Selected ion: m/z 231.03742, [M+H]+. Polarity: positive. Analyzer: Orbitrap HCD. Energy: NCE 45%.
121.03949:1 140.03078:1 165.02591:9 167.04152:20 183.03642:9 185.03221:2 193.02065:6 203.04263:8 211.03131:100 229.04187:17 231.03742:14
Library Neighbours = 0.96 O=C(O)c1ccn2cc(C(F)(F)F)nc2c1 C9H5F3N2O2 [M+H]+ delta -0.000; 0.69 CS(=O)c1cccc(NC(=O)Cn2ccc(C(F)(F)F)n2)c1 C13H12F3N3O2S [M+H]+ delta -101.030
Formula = C9H5F3N2O2
Precursor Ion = C9H6F3N2O2+
Fragments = 211.03131 C9H5F2N2O2+, 167.04152 C8H5F2N2+, 165.02591 C8H3F2N2+
Smiles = O=C(O)c1ccc2nc(C(F)(F)F)cn2c1
